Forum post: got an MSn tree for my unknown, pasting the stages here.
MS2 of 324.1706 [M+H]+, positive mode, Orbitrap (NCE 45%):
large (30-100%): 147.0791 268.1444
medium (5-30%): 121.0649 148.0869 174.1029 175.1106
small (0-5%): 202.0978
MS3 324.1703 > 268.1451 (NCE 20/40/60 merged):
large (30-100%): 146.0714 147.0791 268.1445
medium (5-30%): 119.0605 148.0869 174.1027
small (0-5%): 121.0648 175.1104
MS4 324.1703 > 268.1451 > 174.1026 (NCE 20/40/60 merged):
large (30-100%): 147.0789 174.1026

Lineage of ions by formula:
C19H22N3O2+ -(C3H4O)-> C16H18N3O+ -(C6H6O)-> C10H12N3+
Identify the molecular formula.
C19H21N3O2
Which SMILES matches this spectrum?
CCC(=O)N=c1n(C)c2ccccc2n1CCOc1ccccc1
